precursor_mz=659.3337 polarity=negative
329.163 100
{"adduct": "[2M-H]-", "formula": "C17H22N4O3", "rdbe": "9", "instrument": "Bruker timsTOF Pro 2", "collision_energy": "20 eV", "ccs": "252.1"}
